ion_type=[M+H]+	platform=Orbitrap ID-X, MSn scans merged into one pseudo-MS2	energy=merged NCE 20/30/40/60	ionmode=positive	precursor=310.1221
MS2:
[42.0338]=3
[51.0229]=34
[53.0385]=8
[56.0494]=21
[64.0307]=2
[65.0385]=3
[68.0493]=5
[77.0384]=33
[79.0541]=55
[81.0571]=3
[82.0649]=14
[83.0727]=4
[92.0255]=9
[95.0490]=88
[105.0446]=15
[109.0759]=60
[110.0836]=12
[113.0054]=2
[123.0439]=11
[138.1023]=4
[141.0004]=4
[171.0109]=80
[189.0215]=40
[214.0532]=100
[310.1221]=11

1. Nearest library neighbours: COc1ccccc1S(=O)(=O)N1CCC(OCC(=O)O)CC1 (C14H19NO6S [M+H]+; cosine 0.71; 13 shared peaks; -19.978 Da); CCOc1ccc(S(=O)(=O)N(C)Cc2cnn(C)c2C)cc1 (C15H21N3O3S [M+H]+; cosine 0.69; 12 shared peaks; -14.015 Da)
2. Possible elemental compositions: C14H19N3O3S (+0.4 ppm), C12H21F2N3S2 (+1.1 ppm), C22H15NO (-1.7 ppm), C14H17ClFN5 (-2.7 ppm), C11H17F2N3O5 (+3.9 ppm); 19 CHNOPSFCl formulas within 5 ppm
3. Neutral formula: C14H19N3O3S
4. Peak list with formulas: 214.0532 C9H12NO3S+, 171.0109 C7H7O3S+, 109.0759 C6H9N2+, 95.0490 C6H7O+, 79.0541 C6H7+
5. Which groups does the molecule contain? methoxy; sulfonamide; benzene ring; pyrazole
6. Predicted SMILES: COc1ccccc1S(=O)(=O)N(C)Cc1cnn(C)c1C
